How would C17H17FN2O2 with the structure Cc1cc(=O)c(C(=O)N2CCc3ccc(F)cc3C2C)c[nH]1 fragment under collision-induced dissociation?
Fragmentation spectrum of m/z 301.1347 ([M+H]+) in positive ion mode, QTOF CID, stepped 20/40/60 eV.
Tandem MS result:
- tall (30-100%): 109.045 [C7H6F+]; 136.040 [C7H6NO2+]; 149.078 [C10H10F+]; 166.103 [C10H13FN+]; 301.135 [C17H18FN2O2+]
- medium (5-30%): 80.050; 92.050; 108.045; 134.053 [C9H7F+]
- short (0-5%): 118.065 [C8H8N+]; 127.055 [C10H7+]; 128.063; 129.070 [C10H9+]; 133.045 [C9H6F+]; 137.064 [C8H8FN+]; 147.061 [C10H8F+]; 283.125 [C17H16FN2O+]
CCS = 170.6
